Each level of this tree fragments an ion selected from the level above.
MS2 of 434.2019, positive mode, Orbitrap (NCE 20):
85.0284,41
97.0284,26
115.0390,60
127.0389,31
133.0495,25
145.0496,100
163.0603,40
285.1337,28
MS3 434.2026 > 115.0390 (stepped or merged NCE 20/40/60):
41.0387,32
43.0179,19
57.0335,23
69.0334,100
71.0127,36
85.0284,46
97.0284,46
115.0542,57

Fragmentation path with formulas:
C19H32NO10+ -(C14H25NO7)-> C5H7O3+
What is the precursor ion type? [M+NH4]+. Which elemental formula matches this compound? C19H28O10. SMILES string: OCC1OC(OCCc2ccccc2)C(OC2OCC(O)C(O)C2O)C(O)C1O.
